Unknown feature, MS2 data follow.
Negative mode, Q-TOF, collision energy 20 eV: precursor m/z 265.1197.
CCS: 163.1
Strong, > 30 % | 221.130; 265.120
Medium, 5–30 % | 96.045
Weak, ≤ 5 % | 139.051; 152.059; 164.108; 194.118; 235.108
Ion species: [M-H]-
Neutral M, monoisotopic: 266.1267
Q: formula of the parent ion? C13H17N2O4-
Product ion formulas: 221.130 C12H17N2O2-, 152.059 C7H8N2O2-, 139.051 C6H7N2O2-, 96.045 C5H6NO-
m/z 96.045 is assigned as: C5H6NO-
Which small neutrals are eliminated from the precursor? CO2 (carbon dioxide) to 221.130
Predicted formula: C13H18N2O4
Rings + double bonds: 6
Notes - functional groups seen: carboxylic acid; amide; pyrrolidine
Best-matching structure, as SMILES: c1(C)noc(C)c1C(=O)N1CC(C)C(C)(C(=O)O)C1
Record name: rac-(3R,4R)-1-(3,5-dimethyl-1,2-oxazole-4-carbonyl)-3,4-dimethylpyrrolidine-3-carboxylic acid
